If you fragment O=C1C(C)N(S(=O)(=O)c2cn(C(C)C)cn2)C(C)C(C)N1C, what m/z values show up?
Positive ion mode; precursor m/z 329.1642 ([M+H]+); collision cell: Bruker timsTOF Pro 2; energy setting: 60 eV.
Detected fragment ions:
86.0978[16] <C5H12N+>, 87.0022[100] <C2H3N2S+>, 98.0614[12] <C5H8NO+>, 114.9972[81] <C3H3N2OS+>, 127.1240[42] <C7H15N2+>, 130.9917[31] <C3H3N2O2S+>, 141.1033[13] <C7H13N2O+>, 155.1185[13] <C8H15N2O+>
